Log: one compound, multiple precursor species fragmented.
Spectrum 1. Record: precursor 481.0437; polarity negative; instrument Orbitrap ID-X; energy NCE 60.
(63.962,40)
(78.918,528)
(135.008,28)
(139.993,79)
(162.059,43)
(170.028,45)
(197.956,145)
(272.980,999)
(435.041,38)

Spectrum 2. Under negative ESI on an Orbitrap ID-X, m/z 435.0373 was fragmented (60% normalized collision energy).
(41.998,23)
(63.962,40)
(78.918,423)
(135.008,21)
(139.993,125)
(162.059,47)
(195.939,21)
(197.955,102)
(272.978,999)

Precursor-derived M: 436.0455 from 481.0437 as [M+HCOO]-, 436.0446 from 435.0373 as [M-H]-.
1. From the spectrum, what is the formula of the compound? C19H21BrN2O3S
2. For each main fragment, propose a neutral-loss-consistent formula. from the [M+HCOO]- precursor, 197.956 C7H5BrNO-; 170.028 C7H8NO2S-; 162.059 C6H12NO2S-; 139.993 C6H4O2S-; 78.918 Br-
3. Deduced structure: CN(C1CCCC1)S(=O)(=O)c1ccc(C(=O)Nc2cccc(Br)c2)cc1
